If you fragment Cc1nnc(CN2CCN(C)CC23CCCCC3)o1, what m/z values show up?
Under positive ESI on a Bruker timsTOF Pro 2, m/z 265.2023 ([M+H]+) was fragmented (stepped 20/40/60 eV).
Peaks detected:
Tall, > 30 % | 181.1705 [C11H21N2+] 265.2026 [C14H25N4O+]
Medium, 5–30 % | 124.1124 [C8H14N+] 95.0858 [C7H11+] 138.1284 [C9H16N+] 152.1439 [C10H18N+]
Short, ≤ 5 % | 140.0823 [C6H10N3O+] 126.1279 [C8H16N+] 67.0544 [C5H7+] 93.0703 [C7H9+] 85.0396 [C3H5N2O+] 110.0962 [C7H12N+] 85.0762 [C4H9N2+] 87.0916 [C4H11N2+]
CCS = 159.8
